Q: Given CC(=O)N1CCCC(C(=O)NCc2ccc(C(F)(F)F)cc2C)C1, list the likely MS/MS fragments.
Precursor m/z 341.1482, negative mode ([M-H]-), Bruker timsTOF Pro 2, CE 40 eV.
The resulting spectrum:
{"peaks": [[127.087, 100], [299.139, 33], [159.042, 6], [279.132, 5], [169.098, 4]]}
CCS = 183.0
